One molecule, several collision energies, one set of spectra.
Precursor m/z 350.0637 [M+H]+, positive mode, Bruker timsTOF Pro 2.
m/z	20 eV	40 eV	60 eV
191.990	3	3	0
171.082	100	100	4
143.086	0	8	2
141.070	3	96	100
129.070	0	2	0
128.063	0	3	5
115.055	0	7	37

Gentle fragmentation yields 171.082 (C12H11O+) as the main ion, while stronger fragmentation makes 141.070 (C11H9+) the main ion.
Q: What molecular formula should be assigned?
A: C15H15N3O3S2
Q: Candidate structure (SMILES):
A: COc1ccc2ccccc2c1CNc1ncc(S(N)(=O)=O)s1
Q: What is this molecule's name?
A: 2-{[(2-methoxynaphthalen-1-yl)methyl]amino}-1,3-thiazole-5-sulfonamide
